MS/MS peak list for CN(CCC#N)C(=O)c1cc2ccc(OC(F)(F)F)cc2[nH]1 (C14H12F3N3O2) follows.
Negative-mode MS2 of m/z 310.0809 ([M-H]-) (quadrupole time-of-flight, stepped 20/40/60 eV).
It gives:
257.0556 / 100 (C11H8F3N2O2-)
200.0325 / 26 (C9H5F3NO-)
84.9901 / 23 (CF3O-)
134.0412 / 12
131.0379 / 5 (C8H5NO-)
CCS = 165.4
